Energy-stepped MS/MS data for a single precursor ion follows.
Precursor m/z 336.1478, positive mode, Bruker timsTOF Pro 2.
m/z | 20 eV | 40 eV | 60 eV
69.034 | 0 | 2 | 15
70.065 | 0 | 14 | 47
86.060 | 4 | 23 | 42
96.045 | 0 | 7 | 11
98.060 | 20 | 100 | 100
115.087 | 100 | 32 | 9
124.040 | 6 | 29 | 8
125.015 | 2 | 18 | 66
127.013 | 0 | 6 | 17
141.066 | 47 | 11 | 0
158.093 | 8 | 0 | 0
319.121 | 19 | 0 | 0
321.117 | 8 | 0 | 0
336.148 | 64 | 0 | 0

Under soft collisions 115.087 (C5H11N2O+) leads; under hard collisions 98.060 (C5H8NO+) leads.
What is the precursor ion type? [M+H]+. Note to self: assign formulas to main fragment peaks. 319.121 C17H20ClN2O2+; 141.066 C6H9N2O2+; 125.015 C7H6Cl+; 124.040 C6H6NO2+; 115.087 C5H11N2O+; 98.060 C5H8NO+; 96.045 C5H6NO+; 86.060 C4H8NO+. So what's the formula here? C17H22ClN3O2. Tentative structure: NC(=O)C1CCN(C(=O)NCC2(c3ccc(Cl)cc3)CCC2)C1.
